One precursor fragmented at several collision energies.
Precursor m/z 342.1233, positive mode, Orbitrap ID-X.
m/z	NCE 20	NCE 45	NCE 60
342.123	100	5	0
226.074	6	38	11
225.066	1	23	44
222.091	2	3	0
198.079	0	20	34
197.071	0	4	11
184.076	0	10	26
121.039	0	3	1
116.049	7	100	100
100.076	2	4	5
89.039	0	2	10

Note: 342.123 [C21H16N3O2+] is the top peak at low CE, replaced by 116.049 [C8H6N+] once the energy is high.
- What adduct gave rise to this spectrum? [M+H]+
- Can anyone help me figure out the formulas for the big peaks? 226.074 C13H10N2O2+; 225.066 C13H9N2O2+; 198.079 C12H10N2O+; 197.071 C12H9N2O+; 184.076 C12H10NO+; 116.049 C8H6N+; 89.039 C7H5+
- Formula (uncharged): C21H15N3O2
- Translate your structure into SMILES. C(c1ccc(C#N)cc1)N1C(=O)c2cccnc2Oc2ccc(C)cc21
